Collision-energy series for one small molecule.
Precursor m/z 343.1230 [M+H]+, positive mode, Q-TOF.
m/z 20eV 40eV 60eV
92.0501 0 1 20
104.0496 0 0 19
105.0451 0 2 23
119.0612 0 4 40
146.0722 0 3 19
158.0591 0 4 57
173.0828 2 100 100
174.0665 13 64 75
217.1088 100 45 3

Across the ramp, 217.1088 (C11H13N4O+) is the base peak at the low end and 173.0828 (C9H9N4+) at the high end.
{"fragments": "217.1088 C11H13N4O+; 174.0665 C9H8N3O+; 173.0828 C9H9N4+; 146.0722 C8H8N3+", "formula": "C17H18N4O2S", "smiles": "Cn1ncc(C(=O)NCCS(=O)c2ccccc2)c1-n1cccc1"}
